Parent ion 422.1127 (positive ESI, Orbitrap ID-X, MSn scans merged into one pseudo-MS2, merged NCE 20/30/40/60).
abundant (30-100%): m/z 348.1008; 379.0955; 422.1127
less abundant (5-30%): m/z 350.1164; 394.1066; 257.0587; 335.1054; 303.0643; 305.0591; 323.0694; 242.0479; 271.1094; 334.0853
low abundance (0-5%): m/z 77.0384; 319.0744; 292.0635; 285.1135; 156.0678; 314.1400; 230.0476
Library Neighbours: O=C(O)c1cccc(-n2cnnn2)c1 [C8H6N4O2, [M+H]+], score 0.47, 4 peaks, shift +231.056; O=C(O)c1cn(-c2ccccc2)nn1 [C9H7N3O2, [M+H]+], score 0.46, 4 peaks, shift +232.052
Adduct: [M+H]+
Formula: C20H16ClN7O2
Fragments: 242.0479 C13H9ClN3+, 230.0476 C12H9ClN3+, 77.0384 C6H5+
Smiles: CN(CC(=O)O)c1ncc(-c2nnnn2-c2ccccc2)c(-c2ccc(Cl)cc2)n1
